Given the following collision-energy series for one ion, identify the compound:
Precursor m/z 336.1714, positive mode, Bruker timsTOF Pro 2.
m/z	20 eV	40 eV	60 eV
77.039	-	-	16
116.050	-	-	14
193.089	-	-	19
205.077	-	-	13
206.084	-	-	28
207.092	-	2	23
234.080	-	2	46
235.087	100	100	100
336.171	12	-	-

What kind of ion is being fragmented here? [M+H]+. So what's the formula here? C20H21N3O2. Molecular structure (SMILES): O=C(c1ccccc1NCc1ccccc1C#N)N1CCCC1CO.
